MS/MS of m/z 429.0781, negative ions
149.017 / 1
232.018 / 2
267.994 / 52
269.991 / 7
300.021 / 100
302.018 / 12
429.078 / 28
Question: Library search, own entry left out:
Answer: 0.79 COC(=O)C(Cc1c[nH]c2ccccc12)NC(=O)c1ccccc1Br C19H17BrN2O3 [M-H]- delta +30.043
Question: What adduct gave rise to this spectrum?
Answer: [M-H]-
Question: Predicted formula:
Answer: C22H20Cl2N2O3
Question: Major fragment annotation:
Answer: 300.021 C13H12Cl2NO3-, 267.994 C12H8Cl2NO2-
Question: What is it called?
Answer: methyl (2S)-2-{[2-(2,4-dichlorophenyl)cyclopropyl]formamido}-3-(1H-indol-3-yl)propanoate
Question: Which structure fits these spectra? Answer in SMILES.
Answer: COC(=O)C(Cc1c[nH]c2ccccc12)NC(=O)C1CC1c1ccc(Cl)cc1Cl
Question: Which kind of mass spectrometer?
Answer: Bruker timsTOF Pro 2
Question: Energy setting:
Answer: 20 eV
Question: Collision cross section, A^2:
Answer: 198.2
